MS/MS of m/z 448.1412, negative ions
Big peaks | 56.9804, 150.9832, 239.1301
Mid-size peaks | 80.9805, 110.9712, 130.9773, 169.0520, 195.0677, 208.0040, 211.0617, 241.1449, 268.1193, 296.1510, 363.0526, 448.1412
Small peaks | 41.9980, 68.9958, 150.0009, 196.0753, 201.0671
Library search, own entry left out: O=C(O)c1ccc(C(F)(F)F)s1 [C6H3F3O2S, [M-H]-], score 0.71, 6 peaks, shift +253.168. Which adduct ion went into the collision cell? [M-H]-. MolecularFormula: C21H22F3N5OS. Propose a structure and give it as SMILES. N(C1=Nc2ncccc2NC12CCN(C(=O)c1ccc(C(F)(F)F)s1)C2)C1CCCC1. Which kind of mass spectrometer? Orbitrap ID-X, MSn scans merged into one pseudo-MS2. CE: merged NCE 20/30/40/60.
